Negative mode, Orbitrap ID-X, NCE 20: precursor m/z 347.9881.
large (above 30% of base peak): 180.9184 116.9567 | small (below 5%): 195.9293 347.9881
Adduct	[M-H]-
Candidate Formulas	C11H12ClN3O4S2 (-1.1 ppm), C11H3F4N3O6 (-1.2 ppm), C13H8F4NO2PS (+1.2 ppm), C13H7ClF3NO5 (-3.2 ppm), C12H7F4N3OS2 (-3.7 ppm); 58 CHNOPSFCl formulas within 5 ppm
Formula	C11H12ClN3O4S2
Fragments	195.9293 C4H3ClNO2S2-, 180.9184 C4H2ClO2S2-, 116.9567 C4H2ClS-
Name	2-(5-chlorothiophene-2-sulfonamido)-2-(1,5-dimethyl-1H-pyrazol-4-yl)acetic acid
Smiles	Cc1c(C(NS(=O)(=O)c2ccc(Cl)s2)C(=O)O)cnn1C
